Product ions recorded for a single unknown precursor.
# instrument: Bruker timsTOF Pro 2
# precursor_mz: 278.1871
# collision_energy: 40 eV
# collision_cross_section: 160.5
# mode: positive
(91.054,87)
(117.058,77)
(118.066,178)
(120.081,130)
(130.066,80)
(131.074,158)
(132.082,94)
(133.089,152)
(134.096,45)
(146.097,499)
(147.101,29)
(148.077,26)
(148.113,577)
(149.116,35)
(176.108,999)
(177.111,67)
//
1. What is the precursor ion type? [M+H]+
2. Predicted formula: C15H23N3O2
3. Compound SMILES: CC(N)C(=O)N(C)Cc1ccccc1N1CCOCC1
4. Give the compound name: (2S)-2-amino-N-methyl-N-{[2-(morpholin-4-yl)phenyl]methyl}propanamide
